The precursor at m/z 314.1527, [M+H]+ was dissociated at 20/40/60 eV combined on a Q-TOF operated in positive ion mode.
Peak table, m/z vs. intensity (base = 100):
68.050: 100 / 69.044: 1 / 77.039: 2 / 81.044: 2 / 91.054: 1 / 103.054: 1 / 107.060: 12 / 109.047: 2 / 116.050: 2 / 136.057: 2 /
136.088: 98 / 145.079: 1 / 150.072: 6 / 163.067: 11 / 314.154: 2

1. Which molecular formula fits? C15H16FN7
2. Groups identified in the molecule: tertiary amine; benzene ring; pyrazole; aryl fluoride
3. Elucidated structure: N1(Cc2nnnn2-c2cc(C)ccc2F)CC(n2cccn2)C1
